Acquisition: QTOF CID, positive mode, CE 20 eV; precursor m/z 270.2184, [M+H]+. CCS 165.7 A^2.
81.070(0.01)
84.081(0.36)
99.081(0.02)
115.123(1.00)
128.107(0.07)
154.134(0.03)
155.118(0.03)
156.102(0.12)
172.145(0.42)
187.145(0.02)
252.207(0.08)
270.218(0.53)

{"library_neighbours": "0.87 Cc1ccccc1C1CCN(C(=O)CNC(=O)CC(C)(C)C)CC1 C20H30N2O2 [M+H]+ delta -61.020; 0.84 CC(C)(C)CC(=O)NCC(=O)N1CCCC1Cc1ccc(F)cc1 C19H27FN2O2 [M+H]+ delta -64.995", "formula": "C14H27N3O2", "smiles": "CNC1CCN(C(=O)CNC(=O)CCC(C)C)CC1", "name": "4-methyl-N-{2-[4-(methylamino)piperidin-1-yl]-2-oxoethyl}pentanamide"}
